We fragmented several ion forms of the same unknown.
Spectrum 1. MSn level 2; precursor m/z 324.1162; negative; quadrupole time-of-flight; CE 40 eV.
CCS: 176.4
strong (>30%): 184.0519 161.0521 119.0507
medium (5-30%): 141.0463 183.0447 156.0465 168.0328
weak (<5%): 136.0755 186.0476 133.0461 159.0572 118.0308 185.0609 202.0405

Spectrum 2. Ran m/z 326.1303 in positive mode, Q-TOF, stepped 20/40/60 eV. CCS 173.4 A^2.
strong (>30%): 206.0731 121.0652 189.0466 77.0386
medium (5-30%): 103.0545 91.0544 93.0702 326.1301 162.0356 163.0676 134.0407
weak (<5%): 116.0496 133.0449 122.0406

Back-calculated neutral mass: 325.1235 from 324.1162 as [M-H]-; 325.1230 from 326.1303 as [M+H]+.
1. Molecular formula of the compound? C18H16FN3O2
2. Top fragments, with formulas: from the [M+H]+ precursor, 206.0731 C10H9FN3O+, 189.0466 C10H6FN2O+, 121.0652 C8H9O+, 103.0545 C8H7+, 77.0386 C6H5+
3. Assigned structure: N(C(=O)c1c[nH]nc1-c1ccccc1F)C(C)c1cccc(O)c1
